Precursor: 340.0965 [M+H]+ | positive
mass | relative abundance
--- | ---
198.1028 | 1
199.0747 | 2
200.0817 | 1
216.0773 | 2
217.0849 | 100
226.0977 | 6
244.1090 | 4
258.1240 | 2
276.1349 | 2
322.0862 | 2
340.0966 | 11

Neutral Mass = 339.0889
Formula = C14H17N3O5S
Rdbe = 8
Smiles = COCCS(=O)(=O)Nc1ccc(-c2nn(C)cc2C(=O)O)cc1
Instrument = Bruker timsTOF Pro 2
Collision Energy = 20 eV
Ccs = 185.2
